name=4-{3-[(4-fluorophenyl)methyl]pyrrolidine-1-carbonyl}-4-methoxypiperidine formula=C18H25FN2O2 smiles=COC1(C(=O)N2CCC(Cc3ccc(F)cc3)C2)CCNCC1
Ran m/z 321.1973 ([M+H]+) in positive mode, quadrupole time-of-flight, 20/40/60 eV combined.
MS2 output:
abundant, >30% | 180.1193 [C11H15FN+]	192.1195 [C12H15FN+]	321.1980 [C18H26FN2O2+]
less abundant, 5-30% | 85.0656 [C5H9O+]	109.0456 [C7H6F+]	110.0609	114.0921 [C6H12NO+]	260.1454 [C16H19FNO+]
